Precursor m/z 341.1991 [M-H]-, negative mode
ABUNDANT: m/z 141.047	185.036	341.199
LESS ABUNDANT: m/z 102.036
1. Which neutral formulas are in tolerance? C19H26N4O2 (+2.3 ppm), C18H31ClN2O2 (-3.0 ppm), C17H25F3N4 (+9.5 ppm), C9H30N10S2 (-9.5 ppm); 33 CHNOPSFCl formulas within 10 ppm
2. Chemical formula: C19H26N4O2
3. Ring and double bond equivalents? 9
4. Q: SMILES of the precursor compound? O=C(NCC(=O)N(C)C1CCN(CC)CC1C)c1ccc(C#N)cc1
5. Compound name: 2-[(4-cyanophenyl)formamido]-N-(1-ethyl-3-methylpiperidin-4-yl)-N-methylacetamide
6. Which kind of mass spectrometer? Bruker timsTOF Pro 2
7. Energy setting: stepped 20/40/60 eV
8. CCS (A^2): 185.2
